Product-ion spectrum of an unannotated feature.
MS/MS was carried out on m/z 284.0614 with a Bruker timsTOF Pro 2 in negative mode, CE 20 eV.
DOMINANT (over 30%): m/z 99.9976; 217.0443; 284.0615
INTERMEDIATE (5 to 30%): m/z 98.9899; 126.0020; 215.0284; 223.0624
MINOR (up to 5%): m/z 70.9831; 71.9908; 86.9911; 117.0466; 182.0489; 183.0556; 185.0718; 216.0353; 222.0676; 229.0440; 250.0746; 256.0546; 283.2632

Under [M-H]-, neutral M equals 284.0614 + 1.0073 = 285.0687 Da.
Within 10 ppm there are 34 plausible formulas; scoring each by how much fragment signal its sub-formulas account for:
C13H11N5OS +0.9 ppm, 99%
C9H16FNO6S +1.5 ppm, 97%
C10H12FN5O2S -3.1 ppm, 99%
Candidate C13H11N5OS preferred (+0.9 ppm, RDBE 11); candidates such as C10H12FN5O2S achieve the same coverage only with more heteroatom kinds.
Proposed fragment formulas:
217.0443 C11H9N2OS-, loss of C2HN3
215.0284 C11H7N2OS-, loss of C2H3N3
99.9976 C2H2N3S-, loss of C11H8N2O
98.9899 C4H3OS-, loss of C9H7N5
Answer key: 4-[2-oxo-3-(1H-1,2,3-triazol-5-ylsulfanyl)pyrrolidin-1-yl]benzonitrile (C13H11N5OS); SMILES N#Cc1ccc(N2CCC(Sc3cnn[nH]3)C2=O)cc1
